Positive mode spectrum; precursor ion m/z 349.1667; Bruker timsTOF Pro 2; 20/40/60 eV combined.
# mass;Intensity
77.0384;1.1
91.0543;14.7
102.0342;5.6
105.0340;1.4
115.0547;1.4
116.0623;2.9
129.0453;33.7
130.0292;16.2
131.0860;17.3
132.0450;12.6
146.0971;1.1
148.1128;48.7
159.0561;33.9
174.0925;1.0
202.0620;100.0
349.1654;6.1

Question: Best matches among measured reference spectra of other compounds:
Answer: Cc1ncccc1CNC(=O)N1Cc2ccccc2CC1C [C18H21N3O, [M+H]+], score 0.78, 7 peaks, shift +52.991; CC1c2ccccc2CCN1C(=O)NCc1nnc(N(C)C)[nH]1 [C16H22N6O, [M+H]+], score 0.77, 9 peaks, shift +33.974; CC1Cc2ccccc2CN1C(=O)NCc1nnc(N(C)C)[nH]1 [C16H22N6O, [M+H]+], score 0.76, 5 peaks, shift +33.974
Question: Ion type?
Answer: [M+H]+
Question: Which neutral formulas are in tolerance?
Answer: C20H20N4O2 (+2.3 ppm), C13H17FN10O (+6.7 ppm), C17H24N4O2S (-7.4 ppm), C12H27ClF2N4OS (+9.2 ppm), C10H24N10S2 (-9.4 ppm); 61 CHNOPSFCl formulas within 10 ppm
Question: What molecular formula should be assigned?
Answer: C20H20N4O2
Question: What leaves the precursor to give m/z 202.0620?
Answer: C10H13N
Question: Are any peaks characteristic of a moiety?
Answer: 91.0543 = benzyl/tropylium
Question: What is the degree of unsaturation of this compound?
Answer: 13
Question: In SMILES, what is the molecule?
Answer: c1cccc2c(=O)[nH]c(CNC(=O)N3CCC(c4ccccc4)C3)nc12
